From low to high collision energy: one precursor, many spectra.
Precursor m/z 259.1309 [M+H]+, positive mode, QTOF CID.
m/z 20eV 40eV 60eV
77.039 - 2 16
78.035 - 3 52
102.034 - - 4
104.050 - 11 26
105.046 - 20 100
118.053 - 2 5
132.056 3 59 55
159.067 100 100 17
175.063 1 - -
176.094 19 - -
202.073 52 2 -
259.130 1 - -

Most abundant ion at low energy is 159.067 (C8H7N4+); at high energy it is 105.046 (C6H5N2+).
1. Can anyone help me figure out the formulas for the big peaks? 202.073 C9H8N5O+; 176.094 C8H10N5+; 159.067 C8H7N4+; 132.056 C7H6N3+; 105.046 C6H5N2+; 78.035 C5H4N+; 77.039 C6H5+
2. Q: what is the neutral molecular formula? C12H14N6O
3. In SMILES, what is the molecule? O=C(NCc1cccnc1-n1cncn1)NC1CC1
